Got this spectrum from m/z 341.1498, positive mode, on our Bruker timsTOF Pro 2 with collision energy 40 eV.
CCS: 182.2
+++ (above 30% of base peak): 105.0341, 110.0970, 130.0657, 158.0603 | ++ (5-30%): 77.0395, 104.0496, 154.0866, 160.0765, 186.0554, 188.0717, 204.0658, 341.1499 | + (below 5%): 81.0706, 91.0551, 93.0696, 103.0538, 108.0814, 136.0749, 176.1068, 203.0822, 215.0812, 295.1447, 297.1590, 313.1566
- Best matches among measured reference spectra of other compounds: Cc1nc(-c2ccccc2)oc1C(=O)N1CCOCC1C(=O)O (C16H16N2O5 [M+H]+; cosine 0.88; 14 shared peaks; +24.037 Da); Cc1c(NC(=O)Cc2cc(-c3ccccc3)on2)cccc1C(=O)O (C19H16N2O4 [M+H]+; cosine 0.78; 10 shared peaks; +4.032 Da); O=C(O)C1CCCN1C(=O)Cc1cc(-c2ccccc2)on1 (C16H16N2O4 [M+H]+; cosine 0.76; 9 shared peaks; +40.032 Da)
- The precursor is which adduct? [M+H]+
- Give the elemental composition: C19H20N2O4
- Which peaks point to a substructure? 77.0395 = phenyl
- Substructure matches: carboxylic acid; amide; benzene ring; pyrrolidine
- Assigned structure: Cc1nc(-c2ccccc2)oc1C(=O)N1CC2CCCC2C1C(=O)O
